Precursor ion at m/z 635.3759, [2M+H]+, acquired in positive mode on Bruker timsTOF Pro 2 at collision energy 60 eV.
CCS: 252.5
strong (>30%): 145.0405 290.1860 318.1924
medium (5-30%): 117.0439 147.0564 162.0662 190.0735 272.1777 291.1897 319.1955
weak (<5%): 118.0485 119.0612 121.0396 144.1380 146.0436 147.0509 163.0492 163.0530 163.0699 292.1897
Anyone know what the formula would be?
C16H23N5O2
Tentative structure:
CC(C)(C)CCC(CO)NC(=O)c1cncc(-n2ccnn2)c1
